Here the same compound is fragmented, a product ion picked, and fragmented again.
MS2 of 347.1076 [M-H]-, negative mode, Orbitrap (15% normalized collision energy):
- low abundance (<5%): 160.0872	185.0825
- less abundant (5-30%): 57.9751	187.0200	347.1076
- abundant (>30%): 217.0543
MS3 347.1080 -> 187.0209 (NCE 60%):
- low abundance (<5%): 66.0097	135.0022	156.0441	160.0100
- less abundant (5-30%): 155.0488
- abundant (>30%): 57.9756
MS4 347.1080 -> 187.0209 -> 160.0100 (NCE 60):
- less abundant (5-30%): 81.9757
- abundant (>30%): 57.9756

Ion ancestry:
C18H15N6S- -(C9H10N3)-> C9H5N3S- -(CHN)-> C8H4N2S-
FORMULA	C18H16N6S
SMILES	CCn1c2ccccc2n2c(SCc3nc4ccccc4[nH]3)nnc12
NAME	1H-benzimidazol-2-ylmethyl 9-ethyl-9H-[1,2,4]triazolo[4,3-a]benzimidazol-3-yl sulfide
